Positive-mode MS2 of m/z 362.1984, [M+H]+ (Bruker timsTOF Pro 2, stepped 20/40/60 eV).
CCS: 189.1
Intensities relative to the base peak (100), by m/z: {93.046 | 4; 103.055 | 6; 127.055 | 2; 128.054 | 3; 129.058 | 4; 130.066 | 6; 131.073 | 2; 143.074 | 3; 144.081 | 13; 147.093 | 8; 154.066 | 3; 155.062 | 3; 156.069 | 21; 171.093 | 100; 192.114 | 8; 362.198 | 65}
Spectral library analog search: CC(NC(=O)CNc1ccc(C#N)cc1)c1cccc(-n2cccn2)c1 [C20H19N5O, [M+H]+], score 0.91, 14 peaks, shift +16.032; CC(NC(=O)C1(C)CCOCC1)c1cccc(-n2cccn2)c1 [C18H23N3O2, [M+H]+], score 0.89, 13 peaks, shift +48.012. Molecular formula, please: C21H23N5O. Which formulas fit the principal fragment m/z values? 192.114 C10H14N3O+, 171.093 C11H11N2+, 156.069 C10H8N2+, 147.093 C9H11N2+, 130.066 C9H8N+, 129.058 C9H7N+, 103.055 C8H7+, 93.046 C5H5N2+. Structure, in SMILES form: CC(NC(=O)c1cc(N2CCCC2)ccn1)c1ccccc1-n1cccn1.
